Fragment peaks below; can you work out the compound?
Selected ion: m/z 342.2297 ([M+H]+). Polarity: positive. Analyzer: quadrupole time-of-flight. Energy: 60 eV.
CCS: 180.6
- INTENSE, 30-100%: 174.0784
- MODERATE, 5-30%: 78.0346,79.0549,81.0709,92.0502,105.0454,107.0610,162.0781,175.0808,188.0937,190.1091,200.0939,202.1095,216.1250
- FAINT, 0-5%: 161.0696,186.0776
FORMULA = C19H27N5O
SMILES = CCN(CC1CC1)c1nnc(-c2ccccn2)n1CC1CCCCO1
